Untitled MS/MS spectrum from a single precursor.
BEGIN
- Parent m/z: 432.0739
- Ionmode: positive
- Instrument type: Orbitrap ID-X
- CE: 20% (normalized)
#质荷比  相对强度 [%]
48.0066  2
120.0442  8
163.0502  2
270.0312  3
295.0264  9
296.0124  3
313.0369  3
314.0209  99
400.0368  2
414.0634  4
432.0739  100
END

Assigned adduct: [M+H]+. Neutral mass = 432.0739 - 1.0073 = 431.0666 Da.
Filtering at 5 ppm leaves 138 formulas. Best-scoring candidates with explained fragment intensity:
C21H10FN5O5 +0.1 ppm, 99%
C18H15Cl2N7O2 +0.5 ppm, 99%
C19H12F3N5O2S +0.6 ppm, 99%
C19H12F3N5O2S or C21H10FN5O5? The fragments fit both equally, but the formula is C19H12F3N5O2S (+0.6 ppm, RDBE 15).
Subformula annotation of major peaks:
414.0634 C19H11F3N5OS+, loss of water (H2O)
313.0369 C12H8F3N4OS+, loss of C7H5NO
295.0264 C12H6F3N4S+, loss of C7H7NO2
270.0312 C11H7F3N3S+, loss of C8H6N2O2
120.0442 C7H6NO+, loss of C12H7F3N4OS
Q: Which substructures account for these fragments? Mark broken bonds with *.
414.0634 *c1cccc(C=NNC(=O)c2cc3nc(-c4cccs4)cc(C(F)(F)F)n3n2)c1
313.0369 *NC(=O)c1cc2nc(-c3cccs3)cc(C(F)(F)F)n2n1
270.0312 *c1cc2nc(-c3cccs3)cc(C(F)(F)F)n2n1
120.0442 *N=Cc1cccc(O)c1
These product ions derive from O=C(NN=Cc1cccc(O)c1)c1cc2nc(-c3cccs3)cc(C(F)(F)F)n2n1, molecular formula C19H12F3N5O2S.
Without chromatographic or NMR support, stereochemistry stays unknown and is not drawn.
